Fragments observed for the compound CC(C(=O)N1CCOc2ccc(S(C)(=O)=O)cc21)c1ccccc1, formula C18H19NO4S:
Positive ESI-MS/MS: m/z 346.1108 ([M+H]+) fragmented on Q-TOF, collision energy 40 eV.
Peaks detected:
STRONG (above 30% of base peak): 105.071 [C8H9+]; 135.069 [C8H9NO+] | MEDIUM (5-30%): 103.055 [C8H7+] | WEAK (below 5%): 77.040 [C6H5+]; 120.045; 79.055 [C6H7+]
CCS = 183.7
